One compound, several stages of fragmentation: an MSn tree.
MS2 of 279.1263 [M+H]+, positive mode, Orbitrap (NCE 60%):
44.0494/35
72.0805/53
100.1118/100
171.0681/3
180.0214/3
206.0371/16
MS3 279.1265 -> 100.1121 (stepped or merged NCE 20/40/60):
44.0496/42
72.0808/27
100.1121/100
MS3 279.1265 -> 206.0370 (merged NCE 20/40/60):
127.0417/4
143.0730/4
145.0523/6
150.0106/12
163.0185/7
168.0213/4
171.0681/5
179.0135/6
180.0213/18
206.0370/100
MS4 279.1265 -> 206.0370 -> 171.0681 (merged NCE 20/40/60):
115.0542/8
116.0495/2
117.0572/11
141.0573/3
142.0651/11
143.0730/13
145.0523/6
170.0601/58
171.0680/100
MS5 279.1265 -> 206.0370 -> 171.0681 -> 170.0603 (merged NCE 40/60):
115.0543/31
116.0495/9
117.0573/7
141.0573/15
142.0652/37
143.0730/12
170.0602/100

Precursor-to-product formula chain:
C15H20ClN2O+ -(C9H6ClNO)-> C6H14N+
C15H20ClN2O+ -(C4H11N)-> C11H9ClNO+ -(Cl)-> C11H9NO+ -(H)-> C11H8NO+
1. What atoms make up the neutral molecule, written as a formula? C15H19ClN2O
2. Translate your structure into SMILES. CCN(CC)CCOc1ccc(Cl)c2cccnc12
